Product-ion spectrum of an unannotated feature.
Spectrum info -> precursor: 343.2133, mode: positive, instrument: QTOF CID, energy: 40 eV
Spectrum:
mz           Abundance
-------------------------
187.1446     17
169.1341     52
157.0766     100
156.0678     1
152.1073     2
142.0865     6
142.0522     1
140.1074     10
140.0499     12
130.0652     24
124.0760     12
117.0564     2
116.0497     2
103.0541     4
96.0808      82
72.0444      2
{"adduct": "[M+H]+", "precursor_ion": "C19H27N4O2+", "formula": "C19H26N4O2", "smiles": "CN(C)C(=O)CC1(O)CCCN(Cc2c[nH]nc2-c2ccccc2)C1"}
